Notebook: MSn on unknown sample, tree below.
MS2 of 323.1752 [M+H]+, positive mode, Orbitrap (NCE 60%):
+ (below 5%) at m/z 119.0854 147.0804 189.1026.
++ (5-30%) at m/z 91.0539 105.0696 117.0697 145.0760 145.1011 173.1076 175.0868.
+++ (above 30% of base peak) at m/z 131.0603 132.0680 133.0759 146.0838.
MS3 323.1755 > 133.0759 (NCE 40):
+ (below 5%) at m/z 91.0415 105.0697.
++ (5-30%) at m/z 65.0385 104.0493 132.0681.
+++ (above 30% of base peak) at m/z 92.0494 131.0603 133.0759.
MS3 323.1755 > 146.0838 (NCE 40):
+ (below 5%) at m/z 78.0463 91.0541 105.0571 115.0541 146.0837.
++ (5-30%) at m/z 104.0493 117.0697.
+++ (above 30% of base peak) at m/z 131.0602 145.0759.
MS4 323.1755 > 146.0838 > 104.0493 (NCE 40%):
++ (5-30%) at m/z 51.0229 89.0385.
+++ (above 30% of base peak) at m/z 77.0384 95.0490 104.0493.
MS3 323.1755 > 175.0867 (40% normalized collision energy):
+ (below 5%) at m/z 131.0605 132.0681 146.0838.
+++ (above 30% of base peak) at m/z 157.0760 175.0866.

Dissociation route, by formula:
C20H23N2O2+ -(C12H14O2)-> C8H9N2+
C20H23N2O2+ -(C11H13O2)-> C9H10N2+ -(C2H4N)-> C7H6N+
C20H23N2O2+ -(C10H12O)-> C10H11N2O+
1. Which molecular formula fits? C20H22N2O2
2. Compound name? 3-indan-5-yloxy-1-(2-methylbenzimidazolyl)propan-2-ol
3. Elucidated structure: c1c(OCC(O)Cn2c(C)nc3ccccc32)ccc2c1CCC2
